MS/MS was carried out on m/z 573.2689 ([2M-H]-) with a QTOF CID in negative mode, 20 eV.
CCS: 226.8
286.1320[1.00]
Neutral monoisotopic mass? 287.1382. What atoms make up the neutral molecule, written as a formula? C14H17N5O2. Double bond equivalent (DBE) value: 9.
